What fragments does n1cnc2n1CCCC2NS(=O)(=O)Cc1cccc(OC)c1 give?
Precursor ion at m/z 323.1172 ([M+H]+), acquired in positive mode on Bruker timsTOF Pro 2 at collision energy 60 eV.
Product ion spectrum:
#1 (65.039 9) = C5H5+
#2 (68.050 3) = C4H6N+
#3 (77.039 31) = C6H5+
#4 (78.047 27) = C6H6+
#5 (91.055 100) = C7H7+
#6 (106.042 13)
#7 (121.066 76) = C8H9O+
Collision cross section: 167.6
